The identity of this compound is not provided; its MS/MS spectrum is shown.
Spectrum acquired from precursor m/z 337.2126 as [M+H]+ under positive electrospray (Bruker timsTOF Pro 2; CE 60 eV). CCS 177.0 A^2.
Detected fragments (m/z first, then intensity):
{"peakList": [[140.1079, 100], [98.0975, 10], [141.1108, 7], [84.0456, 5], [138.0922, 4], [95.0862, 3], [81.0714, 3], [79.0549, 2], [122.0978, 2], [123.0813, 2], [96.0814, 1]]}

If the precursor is [M+H]+, then M = 337.2126 - 1.0073 = 336.2053 Da.
Accurate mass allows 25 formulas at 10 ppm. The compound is C18H28N2O4 (+1.2 ppm, 6 rings plus double bonds).
Peak-by-peak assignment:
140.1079 C8H14NO+, loss of C10H15NO3
138.0922 C8H12NO+, loss of C10H17NO3
98.0975 C6H12N+, loss of C12H17NO4
95.0862 C7H11+, loss of C11H18N2O4
84.0456 C4H6NO+, loss of C14H23NO3
Final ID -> O=C(O)CCC1CCCCN1C(=O)C1CC(=O)N(C2CCCC2)C1 | C18H28N2O4
